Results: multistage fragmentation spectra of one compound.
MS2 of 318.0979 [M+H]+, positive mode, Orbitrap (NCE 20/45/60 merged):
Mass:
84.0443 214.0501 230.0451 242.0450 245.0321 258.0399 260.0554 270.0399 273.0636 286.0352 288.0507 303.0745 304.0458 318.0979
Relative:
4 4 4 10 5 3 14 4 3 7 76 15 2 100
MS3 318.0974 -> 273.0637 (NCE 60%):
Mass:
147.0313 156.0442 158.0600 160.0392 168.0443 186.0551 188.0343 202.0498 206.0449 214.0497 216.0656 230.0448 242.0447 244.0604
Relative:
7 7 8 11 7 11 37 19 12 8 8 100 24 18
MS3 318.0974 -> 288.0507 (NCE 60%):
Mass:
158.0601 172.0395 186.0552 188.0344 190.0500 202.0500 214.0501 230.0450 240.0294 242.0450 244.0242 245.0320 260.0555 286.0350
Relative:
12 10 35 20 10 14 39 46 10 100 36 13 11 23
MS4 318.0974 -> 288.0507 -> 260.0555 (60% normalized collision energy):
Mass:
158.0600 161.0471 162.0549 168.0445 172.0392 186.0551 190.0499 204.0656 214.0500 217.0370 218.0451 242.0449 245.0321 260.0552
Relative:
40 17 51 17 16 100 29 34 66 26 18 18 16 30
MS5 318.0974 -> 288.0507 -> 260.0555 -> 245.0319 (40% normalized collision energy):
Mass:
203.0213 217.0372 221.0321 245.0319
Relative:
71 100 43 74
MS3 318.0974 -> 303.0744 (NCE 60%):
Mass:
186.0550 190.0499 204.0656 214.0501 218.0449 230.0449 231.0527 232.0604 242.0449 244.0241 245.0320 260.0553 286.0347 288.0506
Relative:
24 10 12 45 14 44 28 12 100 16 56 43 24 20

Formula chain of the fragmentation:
C16H16NO6+ -(C2H5O)-> C14H11NO5+
C16H16NO6+ -(C2H6)-> C14H10NO6+ -(CO)-> C13H10NO5+ -(CH3)-> C12H7NO5+
C16H16NO6+ -(CH3)-> C15H13NO6+
1. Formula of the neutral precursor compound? C16H15NO6
2. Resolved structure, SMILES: COc1c(O)ccc2c(=O)c3c(O)cc(O)c(OC)c3n(C)c12
3. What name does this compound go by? buxifoliadine-H
4. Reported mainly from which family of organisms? Rutaceae
